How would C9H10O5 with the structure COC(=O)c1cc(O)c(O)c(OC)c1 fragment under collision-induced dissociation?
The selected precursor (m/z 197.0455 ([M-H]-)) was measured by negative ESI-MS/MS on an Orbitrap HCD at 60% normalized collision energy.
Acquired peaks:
[53.003:5]
[67.018:7]
[79.018:11] "C5H3O-"
[95.013:13] "C5H3O2-"
[123.008:100] "C6H3O3-"
[141.019:16] "C6H5O4-"
[166.998:20] "C7H3O5-"
[182.021:11] "C8H6O5-"
